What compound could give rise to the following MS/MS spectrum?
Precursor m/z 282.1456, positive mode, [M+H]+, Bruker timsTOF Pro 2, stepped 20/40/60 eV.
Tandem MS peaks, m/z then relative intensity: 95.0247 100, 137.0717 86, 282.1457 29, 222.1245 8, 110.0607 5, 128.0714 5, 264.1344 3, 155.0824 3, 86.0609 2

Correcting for [M+H]+, the parent compound comes out at 282.1456 - 1.0073 = 281.1383 Da.
Within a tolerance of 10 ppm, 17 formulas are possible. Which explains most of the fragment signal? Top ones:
C13H19N3O4 +2.7 ppm, 98%
C8H20ClN7O2 +5.8 ppm, 8%
C11H16FN7O -6.1 ppm, 91%
C13H19F4NO -6.9 ppm, 7%
C13H20ClN5 -8.5 ppm, 88%
Checked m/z 128.0714 again - fits C6H10NO2+ under C13H19N3O4, nothing fits under C11H16FN7O.
Fragment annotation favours C13H19N3O4, with a +2.7 ppm error and RDBE of 6.
Given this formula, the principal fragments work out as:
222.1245 C11H16N3O2+, loss of acetic acid (C2H4O2)
137.0717 C7H9N2O+, loss of C6H11NO3
128.0714 C6H10NO2+, loss of C7H10N2O2
110.0607 C6H8NO+, loss of C7H12N2O3
95.0247 C4H3N2O+, loss of C9H17NO3
Annotated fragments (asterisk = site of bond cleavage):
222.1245 *C1CN(C(=O)c2ccn(C(C)C)n2)CCO1
137.0717 *C(=O)c1ccn(C(C)C)n1
95.0247 *C(=O)c1ccn(*)n1
Best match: CC(C)n1ccc(C(=O)N2CCOC(CC(=O)O)C2)n1 [C13H19N3O4]
Be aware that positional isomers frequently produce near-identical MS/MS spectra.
